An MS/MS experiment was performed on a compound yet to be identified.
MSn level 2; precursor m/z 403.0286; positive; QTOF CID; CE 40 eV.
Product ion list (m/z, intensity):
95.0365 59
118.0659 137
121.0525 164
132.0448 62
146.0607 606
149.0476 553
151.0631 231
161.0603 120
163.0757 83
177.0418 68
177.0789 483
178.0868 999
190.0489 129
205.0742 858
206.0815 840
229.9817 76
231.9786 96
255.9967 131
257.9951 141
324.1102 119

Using [M+H]+, the arithmetic 403.0286 - 1.0073 gives 402.0213 Da for M.
The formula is C18H15BrN2O4 (-0.5 ppm, RDBE 12).
Main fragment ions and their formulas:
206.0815 C11H12NO3+, loss of C7H4BrNO
178.0868 C10H12NO2+, loss of C8H4BrNO2
177.0789 C10H11NO2+, loss of C8H5BrNO2
149.0476 C8H7NO2+, loss of C10H9BrNO2
146.0607 C9H8NO+, loss of C9H8BrNO3
It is N-(7-bromo-2,3-dihydro-1,4-benzodioxin-6-yl)-2-(4-cyanophenoxy)propanamide, C18H15BrN2O4; SMILES string c12cc(NC(=O)C(C)Oc3ccc(C#N)cc3)c(Br)cc1OCCO2.
Can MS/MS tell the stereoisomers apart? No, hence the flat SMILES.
